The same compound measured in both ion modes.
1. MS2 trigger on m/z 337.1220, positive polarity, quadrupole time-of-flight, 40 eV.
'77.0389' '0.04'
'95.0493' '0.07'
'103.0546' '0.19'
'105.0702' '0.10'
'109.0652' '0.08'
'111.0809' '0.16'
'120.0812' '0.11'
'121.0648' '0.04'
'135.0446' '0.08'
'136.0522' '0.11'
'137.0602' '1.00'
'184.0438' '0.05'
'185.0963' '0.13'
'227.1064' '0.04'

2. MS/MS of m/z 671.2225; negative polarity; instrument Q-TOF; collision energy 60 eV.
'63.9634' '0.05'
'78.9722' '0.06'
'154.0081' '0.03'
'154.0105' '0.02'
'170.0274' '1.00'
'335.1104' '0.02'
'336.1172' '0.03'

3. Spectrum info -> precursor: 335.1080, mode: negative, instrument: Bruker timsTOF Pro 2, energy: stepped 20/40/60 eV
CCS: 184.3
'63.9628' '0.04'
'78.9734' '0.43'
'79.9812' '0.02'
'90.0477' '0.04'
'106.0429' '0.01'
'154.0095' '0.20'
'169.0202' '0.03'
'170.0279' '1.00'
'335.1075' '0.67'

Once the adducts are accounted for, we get 336.1147 from 337.1220 as [M+H]+; 336.1149 from 671.2225 as [2M-H]-; 336.1153 from 335.1080 as [M-H]-.
Deduce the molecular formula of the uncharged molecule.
C16H20N2O4S
Which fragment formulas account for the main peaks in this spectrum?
from the [M+H]+ precursor, 137.0602 C8H9O2+, 136.0522 C8H8O2+, 120.0812 C8H10N+, 111.0809 C7H11O+, 103.0546 C8H7+
Assigned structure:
Cc1oc(C)c(C(=O)NCCc2ccc(S(N)(=O)=O)cc2)c1C
